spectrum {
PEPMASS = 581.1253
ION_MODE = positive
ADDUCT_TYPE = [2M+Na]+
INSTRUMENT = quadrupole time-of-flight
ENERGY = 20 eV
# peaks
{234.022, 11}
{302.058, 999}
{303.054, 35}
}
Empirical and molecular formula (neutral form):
C12H13N3O3S
In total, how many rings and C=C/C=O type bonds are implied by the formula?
8
Assigned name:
methyl 5-[3-(1H-pyrazol-1-yl)propanamido]thiophene-3-carboxylate
Structure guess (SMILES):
COC(=O)c1csc(NC(=O)CCn2cccn2)c1
